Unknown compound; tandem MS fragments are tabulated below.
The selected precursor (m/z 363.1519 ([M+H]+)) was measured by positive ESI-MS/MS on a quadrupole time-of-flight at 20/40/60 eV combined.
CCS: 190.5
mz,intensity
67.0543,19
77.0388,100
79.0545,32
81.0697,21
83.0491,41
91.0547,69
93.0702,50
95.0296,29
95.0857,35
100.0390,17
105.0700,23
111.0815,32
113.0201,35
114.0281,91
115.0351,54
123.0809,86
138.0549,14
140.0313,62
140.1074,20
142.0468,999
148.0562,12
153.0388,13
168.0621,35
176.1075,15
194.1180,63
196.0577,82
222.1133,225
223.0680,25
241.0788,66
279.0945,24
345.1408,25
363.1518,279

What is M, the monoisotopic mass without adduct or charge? 362.1442. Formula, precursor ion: C19H21F2N2O3+. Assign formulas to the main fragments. 241.0788 C11H11F2N2O2+; 222.1133 C12H16NO3+; 196.0577 C10H8F2NO+; 142.0468 C7H6F2N+; 123.0809 C8H11O+; 114.0281 C6H4F2+; 91.0547 C7H7+; 77.0388 C6H5+. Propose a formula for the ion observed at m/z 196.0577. C10H8F2NO+. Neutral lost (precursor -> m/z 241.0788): C8H10O. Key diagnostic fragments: 77.0388 = phenyl. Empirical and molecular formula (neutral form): C19H20F2N2O3. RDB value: 10. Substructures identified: amide, lactam, benzene ring, aryl fluoride, alkyne. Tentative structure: C#CC(NC(=O)C1CC(=O)N(c2ccc(F)c(F)c2)C1)C1CCOCC1.
